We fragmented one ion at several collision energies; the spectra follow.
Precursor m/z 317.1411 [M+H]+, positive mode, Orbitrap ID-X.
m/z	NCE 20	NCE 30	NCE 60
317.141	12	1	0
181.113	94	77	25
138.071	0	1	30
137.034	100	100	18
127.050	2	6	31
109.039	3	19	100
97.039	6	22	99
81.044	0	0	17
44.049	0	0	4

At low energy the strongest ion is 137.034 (C6H5N2O2+), but at high energy 109.039 (C5H5N2O+) outgrows it.
Top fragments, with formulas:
181.113 C10H14FN2+; 138.071 C8H9FN+; 137.034 C6H5N2O2+; 109.039 C5H5N2O+; 97.039 C4H5N2O+; 81.044 C4H5N2+
Top-ranked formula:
C16H17FN4O2
Putative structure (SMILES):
O=C(Cn1ncccc1=O)N1CCN(c2ccc(F)cc2)CC1
